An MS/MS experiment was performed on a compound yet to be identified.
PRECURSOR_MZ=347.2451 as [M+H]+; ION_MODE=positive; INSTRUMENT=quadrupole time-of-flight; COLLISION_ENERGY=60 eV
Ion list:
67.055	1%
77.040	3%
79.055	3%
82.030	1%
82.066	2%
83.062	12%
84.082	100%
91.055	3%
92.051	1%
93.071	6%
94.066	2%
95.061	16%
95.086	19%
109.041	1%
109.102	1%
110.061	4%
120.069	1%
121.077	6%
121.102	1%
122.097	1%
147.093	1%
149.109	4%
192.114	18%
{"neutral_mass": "346.2369", "precursor_ion": "C19H31N4O2+", "fragments": "192.114 C10H14N3O+, 95.086 C7H11+, 84.082 C5H10N+", "diagnostic_ions": "84.082 = tetrahydropyridinium (piperidine type)", "formula": "C19H30N4O2", "rdbe": "7", "groups": "urea; piperidine; pyrazole", "smiles": "Cc1cnn(C2CCCN(C(=O)NC3CCCC34CCOCC4)C2)c1"}
